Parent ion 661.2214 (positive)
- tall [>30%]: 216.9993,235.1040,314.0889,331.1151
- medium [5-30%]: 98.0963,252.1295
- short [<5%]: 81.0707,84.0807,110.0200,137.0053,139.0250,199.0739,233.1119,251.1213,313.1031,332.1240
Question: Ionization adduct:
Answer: [2M+H]+
Question: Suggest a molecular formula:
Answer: C14H22N2O3S2
Question: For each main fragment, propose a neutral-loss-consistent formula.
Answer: 314.0889 C14H20NO3S2+; 251.1213 C13H19N2OS+; 98.0963 C6H12N+
Question: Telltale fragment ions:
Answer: 84.0807 = tetrahydropyridinium (piperidine type)
Question: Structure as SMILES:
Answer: Cc1sc(C(=O)N2CCCCC2CN)cc1CS(C)(=O)=O
Question: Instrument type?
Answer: Bruker timsTOF Pro 2
Question: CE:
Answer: 60 eV
Question: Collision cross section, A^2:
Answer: 244.2
